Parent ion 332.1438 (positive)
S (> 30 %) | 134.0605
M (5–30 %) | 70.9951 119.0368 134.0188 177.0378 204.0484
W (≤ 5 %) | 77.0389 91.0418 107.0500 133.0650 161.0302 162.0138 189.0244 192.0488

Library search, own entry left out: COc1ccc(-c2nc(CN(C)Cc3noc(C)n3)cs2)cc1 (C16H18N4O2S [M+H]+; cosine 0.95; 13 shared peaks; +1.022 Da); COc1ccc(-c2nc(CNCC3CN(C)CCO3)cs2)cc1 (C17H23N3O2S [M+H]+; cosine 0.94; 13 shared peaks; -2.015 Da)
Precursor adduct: [M+H]+
Anyone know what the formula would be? C17H21N3O2S
Give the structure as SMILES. COc1ccc(-c2nc(CN3CCCNC(=O)C3C)cs2)cc1
Instrument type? Bruker timsTOF Pro 2
Which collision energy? 60 eV
Collision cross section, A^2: 175.9
